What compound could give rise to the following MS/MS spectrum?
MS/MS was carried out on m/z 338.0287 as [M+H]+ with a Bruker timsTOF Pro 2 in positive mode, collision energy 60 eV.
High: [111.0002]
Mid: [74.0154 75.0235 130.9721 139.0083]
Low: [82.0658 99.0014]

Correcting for [M+H]+, the parent compound comes out at 338.0287 - 1.0073 = 337.0214 Da.
Mass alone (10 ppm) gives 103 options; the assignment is C12H16ClNO4S2, error +1.5 ppm, RDBE 5.
Fragment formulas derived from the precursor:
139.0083 C6H5NOS+, loss of C6H12ClO3S
130.9721 C5H4ClS+, loss of C7H13NO4S
111.0002 C6H4Cl+, loss of C6H13NO4S2
82.0658 C5H8N+, loss of C7H9ClO4S2
75.0235 C6H3+, loss of C6H14ClNO4S2
74.0154 C6H2+, loss of C6H15ClNO4S2
Fragmentation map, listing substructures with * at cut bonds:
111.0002 *c1ccccc1Cl
75.0235 *c1ccccc1*
74.0154 *c1ccccc1*
Answer: 4-(2-chlorobenzenesulfonyl)-3,3-dimethyl-1lambda6-thiomorpholine-1,1-dione; C12H16ClNO4S2; CC1(C)CS(=O)(=O)CCN1S(=O)(=O)c1ccccc1Cl
